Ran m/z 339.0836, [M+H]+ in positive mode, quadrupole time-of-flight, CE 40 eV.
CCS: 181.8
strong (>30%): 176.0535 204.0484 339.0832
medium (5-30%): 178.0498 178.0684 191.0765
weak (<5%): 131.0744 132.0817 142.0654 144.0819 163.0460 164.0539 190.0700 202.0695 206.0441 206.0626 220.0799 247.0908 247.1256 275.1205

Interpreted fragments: 204.0484 C11H10NOS+; 178.0684 C10H12NS+; 176.0535 C10H10NS+. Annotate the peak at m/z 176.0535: C10H10NS+. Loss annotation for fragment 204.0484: C4H9NO2S. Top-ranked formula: C15H18N2O3S2. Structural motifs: amide; pyridine; thiophene. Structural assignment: Cc1cc(C)c2c(C)c(C(=O)N3CCS(=O)(=O)CC3)sc2n1.
